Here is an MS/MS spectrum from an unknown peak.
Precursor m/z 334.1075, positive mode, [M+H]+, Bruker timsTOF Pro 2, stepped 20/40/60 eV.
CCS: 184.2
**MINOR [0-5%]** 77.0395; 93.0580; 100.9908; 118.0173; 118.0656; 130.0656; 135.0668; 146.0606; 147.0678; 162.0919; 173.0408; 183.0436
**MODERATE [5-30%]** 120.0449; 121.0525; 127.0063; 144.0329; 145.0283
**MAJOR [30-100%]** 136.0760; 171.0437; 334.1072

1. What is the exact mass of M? 333.0993
2. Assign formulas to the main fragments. 171.0437 C11H7O2+, 136.0760 C8H10NO+, 120.0449 C7H6NO+
3. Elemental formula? C15H16ClN5O2
4. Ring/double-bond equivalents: 10
5. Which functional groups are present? lactam; methoxy; aniline nitrogen; benzene ring; pyrimidine; aryl chloride
6. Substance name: 3-[(6-amino-5-chloropyrimidin-4-yl)amino]-1-(2-methoxyphenyl)pyrrolidin-2-one
7. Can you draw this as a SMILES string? COc1ccccc1N1CCC(Nc2ncnc(N)c2Cl)C1=O
